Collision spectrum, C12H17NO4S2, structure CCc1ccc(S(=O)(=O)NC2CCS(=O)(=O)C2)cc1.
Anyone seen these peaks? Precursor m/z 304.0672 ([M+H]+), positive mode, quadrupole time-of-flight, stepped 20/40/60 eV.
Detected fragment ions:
{77.039, 38} C6H5+|{79.054, 40} C6H7+|{103.054, 33} C8H7+|{105.070, 100} C8H9+|{169.032, 69} C8H9O2S+|{171.028, 4}|{286.056, 4} C12H16NO3S2+
Ion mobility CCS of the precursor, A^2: 165.5
